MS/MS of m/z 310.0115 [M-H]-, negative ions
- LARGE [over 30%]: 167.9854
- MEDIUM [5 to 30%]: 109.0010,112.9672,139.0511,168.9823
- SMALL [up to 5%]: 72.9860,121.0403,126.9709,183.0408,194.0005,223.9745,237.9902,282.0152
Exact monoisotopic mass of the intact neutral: 311.0188. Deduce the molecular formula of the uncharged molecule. C9H8F3N3O4S. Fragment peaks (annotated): 223.9745 C5HF3N3O2S-, 167.9854 C3HF3N3S-. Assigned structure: O=C(O)C1CCC(C(=O)Nc2nnc(C(F)(F)F)s2)O1. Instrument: Bruker timsTOF Pro 2. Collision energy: 40 eV. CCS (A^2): 165.6.
